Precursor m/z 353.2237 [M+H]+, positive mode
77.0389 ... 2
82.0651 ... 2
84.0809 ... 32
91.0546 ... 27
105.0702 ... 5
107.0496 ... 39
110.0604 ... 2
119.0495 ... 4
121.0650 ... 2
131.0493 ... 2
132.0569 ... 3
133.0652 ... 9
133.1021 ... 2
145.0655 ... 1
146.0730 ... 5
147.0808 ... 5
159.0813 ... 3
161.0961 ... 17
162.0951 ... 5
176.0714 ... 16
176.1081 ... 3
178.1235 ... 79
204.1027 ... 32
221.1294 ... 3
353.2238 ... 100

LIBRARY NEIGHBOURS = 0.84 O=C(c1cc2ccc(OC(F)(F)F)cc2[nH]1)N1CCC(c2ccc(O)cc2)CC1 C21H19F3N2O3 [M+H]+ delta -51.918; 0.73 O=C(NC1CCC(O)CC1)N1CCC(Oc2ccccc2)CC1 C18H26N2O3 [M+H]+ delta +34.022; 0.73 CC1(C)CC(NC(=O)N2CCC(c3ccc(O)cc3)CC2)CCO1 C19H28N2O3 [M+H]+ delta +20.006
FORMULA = C22H28N2O2
PRECURSOR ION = C22H29N2O2+
FRAGMENTS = 204.1027 C12H14NO2+, 178.1235 C11H16NO+, 176.0714 C10H10NO2+, 161.0961 C11H13O+, 133.0652 C9H9O+, 107.0496 C7H7O+, 91.0546 C7H7+, 84.0809 C5H10N+
GROUPS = phenol; urea; benzene ring; piperidine
SMILES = O=C(NC(C)CCc1ccccc1)N1CCC(c2ccc(O)cc2)CC1
INSTRUMENT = Bruker timsTOF Pro 2
COLLISION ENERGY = stepped 20/40/60 eV
CCS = 192.0
